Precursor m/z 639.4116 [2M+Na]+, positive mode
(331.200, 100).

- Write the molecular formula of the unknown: C17H28N2O3
- Assign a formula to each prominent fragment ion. 331.200 C17H28N2NaO3+
- Anyone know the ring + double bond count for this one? 5
- MS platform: Bruker timsTOF Pro 2
- Which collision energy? 60 eV
- Collision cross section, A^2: 258.6
